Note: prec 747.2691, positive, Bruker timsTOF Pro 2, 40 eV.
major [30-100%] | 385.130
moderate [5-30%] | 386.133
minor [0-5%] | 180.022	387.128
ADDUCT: [2M+Na]+
NEUTRAL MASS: 362.1397
FORMULA: C19H23ClN2O3
FRAGMENTS: 180.022 C9H7ClNO+
SMILES: CC(C)c1cc(C(=O)N2CC(c3ccccc3Cl)OCC2(C)C)no1
NAME: 2-(2-chlorophenyl)-5,5-dimethyl-4-[5-(propan-2-yl)-1,2-oxazole-3-carbonyl]morpholine
